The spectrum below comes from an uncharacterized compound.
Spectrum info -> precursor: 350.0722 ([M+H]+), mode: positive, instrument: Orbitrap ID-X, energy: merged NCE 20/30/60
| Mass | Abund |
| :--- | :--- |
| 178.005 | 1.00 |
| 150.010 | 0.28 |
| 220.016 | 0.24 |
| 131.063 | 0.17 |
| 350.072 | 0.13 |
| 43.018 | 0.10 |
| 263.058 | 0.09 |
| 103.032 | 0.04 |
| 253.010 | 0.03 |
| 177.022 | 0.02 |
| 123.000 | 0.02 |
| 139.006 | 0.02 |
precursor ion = C16H17ClN3O2S+
fragments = 263.058 C13H12ClN2O2+; 220.016 C11H7ClNO2+; 178.005 C9H5ClNO+; 150.010 C8H5ClN+; 131.063 C5H11N2S+; 103.032 C3H7N2S+
formula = C16H16ClN3O2S
groups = amide, thioether, benzene ring, aryl chloride
smiles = CCSC1=NCCN1C(=O)c1c(-c2ccccc2Cl)noc1C
